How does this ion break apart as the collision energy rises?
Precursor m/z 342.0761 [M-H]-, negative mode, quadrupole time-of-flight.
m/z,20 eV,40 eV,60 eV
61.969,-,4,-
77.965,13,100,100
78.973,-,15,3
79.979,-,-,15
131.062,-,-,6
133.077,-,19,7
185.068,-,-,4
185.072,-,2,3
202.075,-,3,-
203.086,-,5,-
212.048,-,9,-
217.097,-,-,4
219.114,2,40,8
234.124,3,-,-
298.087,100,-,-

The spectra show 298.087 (C12H16N3O4S-) as the strongest signal at low energy, with 77.965 (NO2S-) taking its place at high energy.
What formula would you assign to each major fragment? 298.087 C12H16N3O4S-; 219.114 C12H15N2O2-; 133.077 C8H9N2-; 79.979 H2NO2S-; 78.973 HNO2S-; 77.965 NO2S-. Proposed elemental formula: C13H17N3O6S. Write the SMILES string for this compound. COC(C)(C(=O)O)C(=O)Nc1ccc2c(c1)N(S(N)(=O)=O)CC2.
